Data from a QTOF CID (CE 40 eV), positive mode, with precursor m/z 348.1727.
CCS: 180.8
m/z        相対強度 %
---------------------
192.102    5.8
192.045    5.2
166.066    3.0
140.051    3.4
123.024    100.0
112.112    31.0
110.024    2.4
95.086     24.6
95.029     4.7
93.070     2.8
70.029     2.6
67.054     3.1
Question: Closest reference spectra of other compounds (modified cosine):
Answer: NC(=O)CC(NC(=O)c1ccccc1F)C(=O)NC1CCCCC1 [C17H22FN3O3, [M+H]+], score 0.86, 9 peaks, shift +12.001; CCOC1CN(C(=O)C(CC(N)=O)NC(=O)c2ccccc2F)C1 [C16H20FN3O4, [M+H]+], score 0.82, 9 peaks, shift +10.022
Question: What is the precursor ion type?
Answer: [M+H]+
Question: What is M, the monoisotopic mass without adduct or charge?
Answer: 347.1645
Question: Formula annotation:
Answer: C18H22FN3O3
Question: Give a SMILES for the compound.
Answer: NC(=O)CC(NC(=O)c1ccccc1F)C(=O)N1CCCC2(CC2)C1
